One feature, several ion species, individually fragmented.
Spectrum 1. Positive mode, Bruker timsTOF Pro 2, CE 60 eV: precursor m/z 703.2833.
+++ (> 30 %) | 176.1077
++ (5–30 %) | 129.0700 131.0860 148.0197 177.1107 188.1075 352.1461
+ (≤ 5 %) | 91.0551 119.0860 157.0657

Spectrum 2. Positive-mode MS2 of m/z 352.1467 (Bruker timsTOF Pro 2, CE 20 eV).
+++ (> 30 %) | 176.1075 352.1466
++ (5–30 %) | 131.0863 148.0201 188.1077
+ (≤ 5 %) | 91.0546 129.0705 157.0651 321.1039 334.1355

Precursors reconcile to 351.1380 from 703.2833 as [2M+H]+, 351.1394 from 352.1467 as [M+H]+.
Chemical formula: C20H18FN3O2
Annotate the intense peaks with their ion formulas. from the [2M+H]+ precursor, 352.1461 C20H19FN3O2+, 188.1075 C12H14NO+, 148.0197 C8H3FNO+, 131.0860 C10H11+, 129.0700 C10H9+
Canonical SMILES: CN1C(=O)CC(CNC(=O)c2ccc(F)c(C#N)c2)C1c1ccccc1
